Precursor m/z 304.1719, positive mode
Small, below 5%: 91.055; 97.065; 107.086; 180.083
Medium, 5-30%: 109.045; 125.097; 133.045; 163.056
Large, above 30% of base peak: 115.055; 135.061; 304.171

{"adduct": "[M+H]+", "formula": "C18H22FNO2", "fragments": "163.056 C10H8FO+; 135.061 C9H8F+; 133.045 C9H6F+; 115.055 C9H7+; 109.045 C7H6F+", "diagnostic_ions": "109.045 = fluorobenzyl", "smiles": "CC1(C)C(NC(=O)C2(c3cccc(F)c3)CC2)C2CCOC21", "name": "N-{7,7-dimethyl-2-oxabicyclo[3.2.0]heptan-6-yl}-1-(3-fluorophenyl)cyclopropane-1-carboxamide", "instrument": "Bruker timsTOF Pro 2", "collision_energy": "20/40/60 eV combined"}
